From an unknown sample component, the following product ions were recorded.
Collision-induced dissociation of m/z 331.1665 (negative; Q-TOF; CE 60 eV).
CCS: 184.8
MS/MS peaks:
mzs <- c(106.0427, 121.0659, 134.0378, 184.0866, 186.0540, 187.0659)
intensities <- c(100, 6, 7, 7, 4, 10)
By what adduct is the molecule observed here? [M-H]-. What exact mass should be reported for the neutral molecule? 332.1736. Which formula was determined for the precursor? C18H23N2O4-. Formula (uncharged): C18H24N2O4. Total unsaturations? 8. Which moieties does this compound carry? amide, lactam, methoxy, benzene ring. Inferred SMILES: COc1cccc(C(=O)NC2CCC(=O)NC2C2CCCO2)c1C.
